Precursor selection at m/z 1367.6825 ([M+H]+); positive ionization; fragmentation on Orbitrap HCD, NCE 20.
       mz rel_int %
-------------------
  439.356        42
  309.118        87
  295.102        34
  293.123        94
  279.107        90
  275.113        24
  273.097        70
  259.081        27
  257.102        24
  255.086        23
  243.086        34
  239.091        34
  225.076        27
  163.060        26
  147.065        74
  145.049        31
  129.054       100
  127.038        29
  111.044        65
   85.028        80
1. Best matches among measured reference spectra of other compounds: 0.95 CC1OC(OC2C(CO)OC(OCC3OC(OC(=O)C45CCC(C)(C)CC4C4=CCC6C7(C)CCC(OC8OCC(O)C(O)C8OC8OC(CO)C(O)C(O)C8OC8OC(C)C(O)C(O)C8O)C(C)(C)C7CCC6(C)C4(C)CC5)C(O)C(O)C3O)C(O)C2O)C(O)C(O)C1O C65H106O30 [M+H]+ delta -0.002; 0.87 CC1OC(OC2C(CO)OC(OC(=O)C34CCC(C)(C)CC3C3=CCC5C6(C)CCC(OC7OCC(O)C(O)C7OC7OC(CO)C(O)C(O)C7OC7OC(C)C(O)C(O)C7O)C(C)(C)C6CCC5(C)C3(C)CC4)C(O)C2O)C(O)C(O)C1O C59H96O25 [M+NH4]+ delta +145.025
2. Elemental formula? C65H106O30
3. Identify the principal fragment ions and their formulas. 309.118 C12H21O9+, 293.123 C12H21O8+, 279.107 C11H19O8+, 273.097 C12H17O7+, 147.065 C6H11O4+, 129.054 C6H9O3+, 111.044 C6H7O2+, 85.028 C4H5O2+
4. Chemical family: Lipids and lipid-like molecules / Prenol lipids
5. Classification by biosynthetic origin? Terpenoids; Triterpenoids; Oleanane triterpenoids
6. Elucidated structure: CC1OC(OC2C(CO)OC(OCC3OC(OC(=O)C45CCC(C)(C)CC4C4=CCC6C7(C)CCC(OC8OCC(OC9OC(CO)C(O)C(O)C9O)C(O)C8OC8OC(C)C(O)C(O)C8O)C(C)(C)C7CCC6(C)C4(C)CC5)C(O)C(O)C3O)C(O)C2O)C(O)C(O)C1O
7. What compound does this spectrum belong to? Hederacolchiside E
8. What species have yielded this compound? Hedera colchica
